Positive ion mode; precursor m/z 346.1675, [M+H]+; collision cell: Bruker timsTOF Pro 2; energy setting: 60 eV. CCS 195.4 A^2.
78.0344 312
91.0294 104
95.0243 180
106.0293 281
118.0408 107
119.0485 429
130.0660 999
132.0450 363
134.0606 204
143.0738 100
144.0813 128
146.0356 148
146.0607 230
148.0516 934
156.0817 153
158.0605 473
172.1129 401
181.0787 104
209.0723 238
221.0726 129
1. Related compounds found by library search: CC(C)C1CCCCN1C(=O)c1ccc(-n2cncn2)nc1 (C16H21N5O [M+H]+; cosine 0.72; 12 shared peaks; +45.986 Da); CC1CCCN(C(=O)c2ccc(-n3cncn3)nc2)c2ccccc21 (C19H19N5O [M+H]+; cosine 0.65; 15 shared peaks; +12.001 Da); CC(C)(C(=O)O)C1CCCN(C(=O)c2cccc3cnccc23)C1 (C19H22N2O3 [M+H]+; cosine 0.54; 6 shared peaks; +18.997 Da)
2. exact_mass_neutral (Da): 345.1590
3. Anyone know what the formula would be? C20H19N5O
4. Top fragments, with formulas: 172.1129 C12H14N+, 158.0605 C10H8NO+, 132.0450 C8H6NO+, 130.0660 C9H8N+, 78.0344 C5H4N+
5. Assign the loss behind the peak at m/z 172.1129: C8H6N4O
6. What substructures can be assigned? amide; benzene ring; pyridine
7. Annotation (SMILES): O=C(c1ccc(-n2cncn2)nc1)N1CC2(CCCC2)c2ccccc21
